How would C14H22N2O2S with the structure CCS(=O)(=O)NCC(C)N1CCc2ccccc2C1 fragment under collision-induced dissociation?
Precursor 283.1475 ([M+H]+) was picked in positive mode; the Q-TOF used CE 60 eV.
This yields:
m/z       Relative  label
77.0391   14        C6H5+
79.0548   13        C6H7+
91.0545   75        C7H7+
103.0547  15        C8H7+
105.0703  65        C8H9+
115.0551  100       C9H7+
117.0580  23        C8H7N+
117.0704  78        C9H9+
118.0648  14        C8H8N+
119.0735  27        C8H9N+
119.0862  12        C9H11+
130.0658  35        C9H8N+
132.0816  12        C9H10N+
134.0967  16        C9H12N+
144.0816  16        C10H10N+
160.1129  31        C11H14N+
